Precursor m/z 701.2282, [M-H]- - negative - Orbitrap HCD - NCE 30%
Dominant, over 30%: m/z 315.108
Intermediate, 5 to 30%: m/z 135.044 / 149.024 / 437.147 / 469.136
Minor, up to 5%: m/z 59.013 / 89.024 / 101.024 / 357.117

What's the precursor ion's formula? C31H41O18-
What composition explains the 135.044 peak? C8H7O2-
Loss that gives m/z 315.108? C17H22O10
Provide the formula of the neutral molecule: C31H42O18
Structure, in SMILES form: CC=C1C(OC2OC(CO)C(O)C(O)C2O)OC=C(C(=O)OC)C1CC(=O)OCC1OC(OCCc2ccc(O)c(O)c2)C(O)C(O)C1O
Name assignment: Neonuezhenide
Which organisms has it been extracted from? Ligustrum lucidum, Ligustrum japonicum
